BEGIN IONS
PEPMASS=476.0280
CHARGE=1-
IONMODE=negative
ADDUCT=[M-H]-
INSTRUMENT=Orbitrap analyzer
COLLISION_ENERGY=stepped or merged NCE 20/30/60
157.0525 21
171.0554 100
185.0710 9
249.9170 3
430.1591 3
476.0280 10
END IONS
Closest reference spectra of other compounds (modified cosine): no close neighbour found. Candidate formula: C20H20BrN3O4S. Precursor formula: C20H19BrN3O4S-. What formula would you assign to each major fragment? 249.9170 C6H5BrNO3S-. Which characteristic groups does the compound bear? sulfonamide; benzene ring; aryl bromide. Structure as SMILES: CCOc1ccc(Br)cc1S(=O)(=O)NCCn1nc(-c2ccccc2)ccc1=O.
